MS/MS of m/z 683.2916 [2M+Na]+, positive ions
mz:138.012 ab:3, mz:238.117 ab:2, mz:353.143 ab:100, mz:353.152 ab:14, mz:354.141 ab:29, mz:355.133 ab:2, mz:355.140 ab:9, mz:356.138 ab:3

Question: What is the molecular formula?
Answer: C17H22N4OS
Question: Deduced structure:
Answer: C=CCN(CCc1ccccc1)C(=O)C(C)Sc1nncn1C
Question: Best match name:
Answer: 2-[(4-methyl-4H-1,2,4-triazol-3-yl)sulfanyl]-N-(2-phenylethyl)-N-(prop-2-en-1-yl)propanamide
Question: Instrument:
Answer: Bruker timsTOF Pro 2
Question: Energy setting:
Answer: 40 eV
Question: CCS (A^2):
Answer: 278.2
